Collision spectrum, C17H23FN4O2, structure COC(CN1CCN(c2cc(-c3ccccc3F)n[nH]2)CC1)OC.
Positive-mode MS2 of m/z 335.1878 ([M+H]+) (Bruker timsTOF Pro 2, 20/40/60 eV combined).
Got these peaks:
188.063 6 C10H7FN3+
204.094 12 C11H11FN3+
229.090 30 C12H10FN4+
243.105 8 C13H12FN4+
244.113 61
271.137 6 C15H16FN4+
303.162 100 C16H20FN4O+
335.188 11 C17H24FN4O2+
Collision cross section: 182.6
